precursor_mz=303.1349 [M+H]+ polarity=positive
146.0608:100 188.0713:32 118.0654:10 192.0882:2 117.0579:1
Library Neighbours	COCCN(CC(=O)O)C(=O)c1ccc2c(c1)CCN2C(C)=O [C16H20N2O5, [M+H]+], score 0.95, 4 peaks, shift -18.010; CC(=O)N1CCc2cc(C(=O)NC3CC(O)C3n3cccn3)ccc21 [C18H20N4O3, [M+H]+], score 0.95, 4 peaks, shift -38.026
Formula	C16H18N2O4
Fragments	188.0713 C11H10NO2+; 146.0608 C9H8NO+; 118.0654 C8H8N+
Smiles	CC(=O)N1CCc2cc(C(=O)N3CCC(C(=O)O)C3)ccc21
Name	1-(1-acetyl-2,3-dihydro-1H-indole-5-carbonyl)pyrrolidine-3-carboxylic acid
Instrument	Bruker timsTOF Pro 2
Collision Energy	40 eV
Ccs	171.5
